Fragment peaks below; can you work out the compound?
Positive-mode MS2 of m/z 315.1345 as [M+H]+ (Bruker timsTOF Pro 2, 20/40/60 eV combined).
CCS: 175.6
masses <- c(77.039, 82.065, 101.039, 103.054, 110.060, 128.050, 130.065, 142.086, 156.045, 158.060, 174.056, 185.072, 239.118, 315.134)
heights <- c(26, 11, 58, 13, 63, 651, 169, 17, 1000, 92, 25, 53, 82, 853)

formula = C17H18N2O4
smiles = N1(C(=O)c2ccc3cccnc3c2)CCC(COC)(C(=O)O)C1
